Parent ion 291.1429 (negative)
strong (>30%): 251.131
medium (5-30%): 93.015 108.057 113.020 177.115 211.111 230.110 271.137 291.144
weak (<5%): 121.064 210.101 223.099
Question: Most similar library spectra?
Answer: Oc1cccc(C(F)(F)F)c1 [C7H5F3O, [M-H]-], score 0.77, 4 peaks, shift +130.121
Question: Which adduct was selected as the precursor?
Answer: [M-H]-
Question: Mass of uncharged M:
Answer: 292.1500
Question: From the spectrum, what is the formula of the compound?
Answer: C15H18F2N4
Question: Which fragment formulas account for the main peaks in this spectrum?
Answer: 271.137 C15H16FN4-; 251.131 C15H15N4-; 113.020 C6H3F2-; 108.057 C5H6N3-; 93.015 C6H2F-
Question: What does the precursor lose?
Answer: FH (hydrogen fluoride) to 271.137
Question: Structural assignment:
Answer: Cc1nc(C2CCCCN2Cc2cccc(F)c2F)n[nH]1
Question: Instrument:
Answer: Bruker timsTOF Pro 2
Question: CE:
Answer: stepped 20/40/60 eV
Question: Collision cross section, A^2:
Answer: 169.2
